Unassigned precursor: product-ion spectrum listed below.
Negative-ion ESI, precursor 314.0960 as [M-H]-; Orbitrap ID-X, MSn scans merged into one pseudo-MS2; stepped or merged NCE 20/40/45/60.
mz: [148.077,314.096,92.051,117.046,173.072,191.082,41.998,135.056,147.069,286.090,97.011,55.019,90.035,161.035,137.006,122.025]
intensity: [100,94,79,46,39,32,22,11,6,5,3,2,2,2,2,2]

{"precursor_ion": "C16H16N3O2S-", "diagnostic_ions": "41.998 = cyanate", "formula": "C16H17N3O2S", "rdbe": "10", "name": "N-[4-({2-[(3-methyl-2-thienyl)methylene]hydrazino}carbonyl)phenyl]propanamide", "smiles": "CCC(=O)Nc1ccc(C(=O)NN=Cc2sccc2C)cc1"}
